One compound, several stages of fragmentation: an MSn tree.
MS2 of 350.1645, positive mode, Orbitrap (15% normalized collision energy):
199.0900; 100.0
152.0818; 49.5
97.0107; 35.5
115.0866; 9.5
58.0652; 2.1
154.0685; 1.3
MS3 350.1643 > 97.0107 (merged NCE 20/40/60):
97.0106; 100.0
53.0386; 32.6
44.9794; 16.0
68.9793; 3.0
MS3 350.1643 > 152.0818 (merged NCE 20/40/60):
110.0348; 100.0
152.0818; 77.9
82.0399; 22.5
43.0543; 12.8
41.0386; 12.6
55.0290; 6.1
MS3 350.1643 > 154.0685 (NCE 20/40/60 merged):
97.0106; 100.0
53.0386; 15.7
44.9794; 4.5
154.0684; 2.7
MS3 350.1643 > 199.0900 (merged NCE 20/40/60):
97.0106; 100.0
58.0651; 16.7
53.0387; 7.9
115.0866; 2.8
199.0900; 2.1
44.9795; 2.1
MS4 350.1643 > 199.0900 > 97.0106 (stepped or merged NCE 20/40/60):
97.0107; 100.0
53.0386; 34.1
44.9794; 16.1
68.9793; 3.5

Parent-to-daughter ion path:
C16H24N5O2S+ -(C11H19N5O2)-> C5H5S+
C16H24N5O2S+ -(C9H14N2OS)-> C7H10N3O+
C16H24N5O2S+ -(C8H12N4O2)-> C8H12NS+
C16H24N5O2S+ -(C7H9N3O)-> C9H15N2OS+ -(C4H10N2O)-> C5H5S+
1. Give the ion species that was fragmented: [M+H]+
2. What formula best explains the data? C16H23N5O2S
3. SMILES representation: CCCn1nccc1NC(=O)NC(CC)C(=O)NCc1cccs1
